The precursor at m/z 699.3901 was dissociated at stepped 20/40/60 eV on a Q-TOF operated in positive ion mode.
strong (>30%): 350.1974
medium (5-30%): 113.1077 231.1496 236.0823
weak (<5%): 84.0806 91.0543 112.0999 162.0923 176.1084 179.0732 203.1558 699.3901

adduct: [2M+H]+
formula: C20H23N5O
smiles: CC1CN(C)CCN1C(=O)c1ccc(Cn2nnc3ccccc32)cc1
